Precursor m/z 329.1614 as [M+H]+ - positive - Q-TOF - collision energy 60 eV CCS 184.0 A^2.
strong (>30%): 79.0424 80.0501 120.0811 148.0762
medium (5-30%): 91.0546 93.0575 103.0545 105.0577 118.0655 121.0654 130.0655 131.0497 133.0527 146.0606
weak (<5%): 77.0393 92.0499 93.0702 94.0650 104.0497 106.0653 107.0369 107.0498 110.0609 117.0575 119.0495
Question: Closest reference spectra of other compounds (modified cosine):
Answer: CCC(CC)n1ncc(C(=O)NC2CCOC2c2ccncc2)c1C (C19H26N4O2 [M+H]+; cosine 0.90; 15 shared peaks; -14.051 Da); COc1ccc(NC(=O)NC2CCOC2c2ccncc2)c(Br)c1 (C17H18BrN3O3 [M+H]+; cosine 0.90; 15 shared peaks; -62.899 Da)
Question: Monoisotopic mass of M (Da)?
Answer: 328.1535
Question: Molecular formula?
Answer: C17H20N4O3
Question: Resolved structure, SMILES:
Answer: C1(c2onc(C)c2NC(=O)NC2CCOC2c2ccncc2)CC1
